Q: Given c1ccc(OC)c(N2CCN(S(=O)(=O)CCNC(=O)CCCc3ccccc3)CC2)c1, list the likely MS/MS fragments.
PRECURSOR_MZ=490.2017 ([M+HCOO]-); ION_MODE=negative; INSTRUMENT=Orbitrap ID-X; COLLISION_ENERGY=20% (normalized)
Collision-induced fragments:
{444.198, 10} [C23H30N3O4S-];
{255.081, 24} [C11H15N2O3S-];
{44.998, 100}
